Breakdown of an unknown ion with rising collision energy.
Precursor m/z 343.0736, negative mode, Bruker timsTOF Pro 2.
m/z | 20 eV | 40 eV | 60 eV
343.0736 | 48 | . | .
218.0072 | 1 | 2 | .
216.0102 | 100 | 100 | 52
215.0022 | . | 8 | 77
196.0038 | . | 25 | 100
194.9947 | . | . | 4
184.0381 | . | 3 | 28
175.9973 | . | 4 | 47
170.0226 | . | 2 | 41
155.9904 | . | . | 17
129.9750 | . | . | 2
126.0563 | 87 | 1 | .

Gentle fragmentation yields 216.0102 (C9H5F3NS-) as the main ion, while stronger fragmentation makes 196.0038 (C9H4F2NS-) the main ion.
{"adduct": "[M-H]-", "fragments": "216.0102 C9H5F3NS-; 215.0022 C9H4F3NS-; 196.0038 C9H4F2NS-; 175.9973 C9H3FNS-; 155.9904 C9H2NS-; 126.0563 C6H8NO2-", "formula": "C15H15F3N2O2S", "smiles": "C(NC(=O)c1sc2nc(C(F)(F)F)ccc2c1C)C1(O)CCC1", "name": "N-[(1-hydroxycyclobutyl)methyl]-3-methyl-6-(trifluoromethyl)thieno[2,3-b]pyridine-2-carboxamide"}
